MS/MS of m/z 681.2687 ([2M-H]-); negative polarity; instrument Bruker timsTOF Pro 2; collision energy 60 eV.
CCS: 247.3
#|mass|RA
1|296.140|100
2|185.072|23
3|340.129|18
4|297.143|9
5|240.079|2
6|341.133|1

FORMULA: C18H19N3O4
SMILES: O=C(O)C1CCCN(C(=O)c2ccc(-c3nc(C4CC4)no3)cc2)C1
